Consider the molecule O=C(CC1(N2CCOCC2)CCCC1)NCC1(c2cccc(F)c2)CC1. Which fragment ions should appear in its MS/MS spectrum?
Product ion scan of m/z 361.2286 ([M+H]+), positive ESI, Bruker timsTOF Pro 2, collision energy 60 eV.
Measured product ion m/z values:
{"mzs": [67.054, 70.065, 81.070, 88.076, 109.045, 110.096, 121.045, 124.056, 126.091, 129.070, 134.053, 147.061, 149.076, 154.123, 166.103], "intensities": [0.03, 0.03, 0.05, 0.11, 0.33, 0.04, 0.05, 0.02, 0.02, 0.04, 0.04, 0.03, 0.09, 1.00, 0.05]}
Ion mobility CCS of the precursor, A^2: 184.5
